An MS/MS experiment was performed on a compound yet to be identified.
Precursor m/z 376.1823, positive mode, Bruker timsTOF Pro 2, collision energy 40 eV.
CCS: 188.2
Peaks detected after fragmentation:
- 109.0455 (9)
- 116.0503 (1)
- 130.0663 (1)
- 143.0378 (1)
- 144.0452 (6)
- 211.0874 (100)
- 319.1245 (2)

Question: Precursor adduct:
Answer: [M+H]+
Question: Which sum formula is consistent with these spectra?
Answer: C23H22FN3O
Question: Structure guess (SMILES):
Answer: c1(F)ccc(CN(C(=O)c2cn(CCCC#N)c3ccccc23)C2CC2)cc1
